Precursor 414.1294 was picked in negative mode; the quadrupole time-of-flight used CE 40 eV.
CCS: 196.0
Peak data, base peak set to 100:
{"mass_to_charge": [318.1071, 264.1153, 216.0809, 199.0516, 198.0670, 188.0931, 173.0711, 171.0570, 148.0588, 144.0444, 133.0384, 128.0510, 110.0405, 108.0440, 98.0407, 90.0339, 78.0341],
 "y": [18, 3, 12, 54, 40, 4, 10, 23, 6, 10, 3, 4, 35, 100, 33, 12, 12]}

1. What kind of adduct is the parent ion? [M+HCOO]-
2. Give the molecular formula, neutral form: C17H18F3N3O3
3. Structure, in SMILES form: O=C(NCc1coc(-c2ccccc2)n1)N1CC(CO)C(C(F)(F)F)C1
